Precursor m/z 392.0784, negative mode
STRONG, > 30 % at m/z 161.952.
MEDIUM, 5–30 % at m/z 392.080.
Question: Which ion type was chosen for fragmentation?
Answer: [M+HCOO]-
Question: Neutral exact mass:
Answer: 347.0803
Question: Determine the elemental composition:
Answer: C14H19Cl2N3O3
Question: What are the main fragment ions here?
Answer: 161.952 C5H2Cl2NO-
Question: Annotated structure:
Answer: O=C(NCCOc1ncc(Cl)cc1Cl)NCCC1(O)CCC1
Question: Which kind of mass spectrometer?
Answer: Bruker timsTOF Pro 2
Question: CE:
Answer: stepped 20/40/60 eV
Question: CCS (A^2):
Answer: 191.7
